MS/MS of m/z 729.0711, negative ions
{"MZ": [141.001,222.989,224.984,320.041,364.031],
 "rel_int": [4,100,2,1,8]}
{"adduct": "[2M-H]-", "formula": "C16H15NO5S2", "fragments": "222.989 C10H7O2S2-, 141.001 C6H5O2S-", "smiles": "O=C(O)C1CCN(C(=O)c2ccc(S(=O)(=O)c3ccccc3)s2)C1", "name": "1-[5-(benzenesulfonyl)thiophene-2-carbonyl]pyrrolidine-3-carboxylic acid", "instrument": "Bruker timsTOF Pro 2", "collision_energy": "60 eV", "ccs": "240.7"}
